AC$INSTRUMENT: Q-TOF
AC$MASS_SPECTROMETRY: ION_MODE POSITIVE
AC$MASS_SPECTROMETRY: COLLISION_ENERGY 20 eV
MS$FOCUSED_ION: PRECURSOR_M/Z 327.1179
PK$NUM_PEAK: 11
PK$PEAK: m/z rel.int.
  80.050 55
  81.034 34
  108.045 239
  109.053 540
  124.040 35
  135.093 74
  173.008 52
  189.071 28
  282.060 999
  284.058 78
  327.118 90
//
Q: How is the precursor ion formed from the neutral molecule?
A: [M+H]+
Q: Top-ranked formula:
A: C15H19FN2O3S
Q: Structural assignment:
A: c1ccc(C(CNS(=O)(=O)c2cc(C)ccc2F)N(C)C)o1
